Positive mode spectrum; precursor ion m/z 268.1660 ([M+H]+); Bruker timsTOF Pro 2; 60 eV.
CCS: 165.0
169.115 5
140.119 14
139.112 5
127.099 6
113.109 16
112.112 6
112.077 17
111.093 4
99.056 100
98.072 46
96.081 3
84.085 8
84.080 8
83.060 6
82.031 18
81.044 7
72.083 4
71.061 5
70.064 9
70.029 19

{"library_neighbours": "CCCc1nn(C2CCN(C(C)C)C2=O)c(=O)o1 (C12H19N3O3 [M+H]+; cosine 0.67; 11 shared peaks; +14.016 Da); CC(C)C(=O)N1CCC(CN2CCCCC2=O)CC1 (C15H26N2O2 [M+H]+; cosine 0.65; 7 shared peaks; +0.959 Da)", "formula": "C13H21N3O3", "fragments": "140.119 C7H14N3+, 113.109 C6H13N2+, 112.077 C6H10NO+, 99.056 C4H7N2O+, 84.080 C5H10N+, 82.031 C4H4NO+, 70.064 C4H8N+, 70.029 C3H4NO+", "groups": "lactam", "smiles": "CC(C)N1CCC(n2nc(C(C)(C)C)oc2=O)C1=O", "name": "5-tert-butyl-3-[2-oxo-1-(propan-2-yl)pyrrolidin-3-yl]-2,3-dihydro-1,3,4-oxadiazol-2-one"}
